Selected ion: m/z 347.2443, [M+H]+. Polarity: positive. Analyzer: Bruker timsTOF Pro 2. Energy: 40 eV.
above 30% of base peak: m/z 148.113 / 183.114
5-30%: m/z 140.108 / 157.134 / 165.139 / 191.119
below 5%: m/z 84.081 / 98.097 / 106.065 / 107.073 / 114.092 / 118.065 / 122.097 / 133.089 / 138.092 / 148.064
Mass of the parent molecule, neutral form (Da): 346.2369. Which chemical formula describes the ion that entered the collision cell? C19H31N4O2+. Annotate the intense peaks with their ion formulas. 191.119 C11H15N2O+, 183.114 C9H15N2O2+, 165.139 C10H17N2+, 157.134 C8H17N2O+, 148.113 C10H14N+, 140.108 C8H14NO+, 122.097 C8H12N+. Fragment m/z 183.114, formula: C9H15N2O2+. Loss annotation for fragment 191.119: C8H16N2O. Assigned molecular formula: C19H30N4O2. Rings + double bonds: 7. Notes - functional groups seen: tertiary amine; urea; pyridine; morpholine; pyrrolidine. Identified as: 3-({hexahydro-1H-pyrrolo[2,1-c][1,4]oxazin-3-yl}methyl)-1-[2-methyl-1-(3-methylpyridin-2-yl)propyl]urea. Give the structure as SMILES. N12CCCC1COC(CNC(=O)NC(c1ncccc1C)C(C)C)C2.
